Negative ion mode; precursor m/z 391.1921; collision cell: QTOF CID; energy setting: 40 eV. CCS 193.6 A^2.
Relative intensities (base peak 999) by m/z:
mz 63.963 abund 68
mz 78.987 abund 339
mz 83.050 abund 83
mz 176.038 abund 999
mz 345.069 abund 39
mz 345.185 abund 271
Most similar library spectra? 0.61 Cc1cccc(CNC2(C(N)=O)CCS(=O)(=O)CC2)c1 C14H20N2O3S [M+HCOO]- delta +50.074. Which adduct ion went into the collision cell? [M+HCOO]-. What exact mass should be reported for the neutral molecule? 346.1926. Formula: C16H30N2O4S. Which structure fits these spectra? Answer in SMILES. CC(CCS(C)(=O)=O)NC(=O)N1CC(C)(C)OC2(CCCC2)C1.
